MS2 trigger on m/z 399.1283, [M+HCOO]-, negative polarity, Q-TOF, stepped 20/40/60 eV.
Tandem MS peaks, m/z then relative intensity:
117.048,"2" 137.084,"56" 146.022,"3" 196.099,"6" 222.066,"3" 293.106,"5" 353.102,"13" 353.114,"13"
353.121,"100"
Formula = C16H17F3N4O2
Fragments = 353.121 C16H16F3N4O2-, 222.066 C13H8N3O-
Smiles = CC(=O)NC1CCC(C(F)(F)F)N(C(=O)c2cn3ccccc3n2)C1
